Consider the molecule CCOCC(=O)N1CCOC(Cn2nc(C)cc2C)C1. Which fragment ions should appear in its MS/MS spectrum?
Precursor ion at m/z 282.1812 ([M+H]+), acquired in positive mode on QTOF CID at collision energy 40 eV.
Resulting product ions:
idx,Peak m/z,Relative
1,82.0653,21
2,86.0600,35
3,97.0760,43
4,109.0764,152
5,112.0760,88
6,123.0912,21
7,130.0865,37
8,135.0920,132
9,153.1028,999
10,196.1450,31
11,282.1818,41
Collision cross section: 162.4
